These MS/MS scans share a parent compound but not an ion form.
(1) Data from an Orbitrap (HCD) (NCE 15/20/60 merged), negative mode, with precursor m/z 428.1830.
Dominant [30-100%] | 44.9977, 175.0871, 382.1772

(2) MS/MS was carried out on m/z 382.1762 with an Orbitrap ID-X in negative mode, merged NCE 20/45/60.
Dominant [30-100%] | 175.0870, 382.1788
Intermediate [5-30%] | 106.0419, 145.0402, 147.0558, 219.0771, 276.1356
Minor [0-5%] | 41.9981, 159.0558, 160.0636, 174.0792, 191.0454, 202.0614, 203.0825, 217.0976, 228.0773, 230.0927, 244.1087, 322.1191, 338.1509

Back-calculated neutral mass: 383.1848 from 428.1830 as [M+HCOO]-, 383.1835 from 382.1762 as [M-H]-.
{"formula": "C21H25N3O4", "fragments": "from the [M-H]- precursor, 276.1356 C14H18N3O3-, 219.0771 C11H11N2O3-, 175.0870 C10H11N2O-, 147.0558 C8H7N2O-, 145.0402 C8H5N2O-", "smiles": "c1cccc(OC)c1CN(CCO)C(=O)c1ccc2c(c1)NC(=O)C(C)N2C"}
